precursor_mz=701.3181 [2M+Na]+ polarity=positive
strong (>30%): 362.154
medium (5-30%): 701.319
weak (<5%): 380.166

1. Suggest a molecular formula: C18H23F2NO3
2. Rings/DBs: 7
3. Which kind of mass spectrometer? Bruker timsTOF Pro 2
4. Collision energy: 20 eV
5. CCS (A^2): 270.7
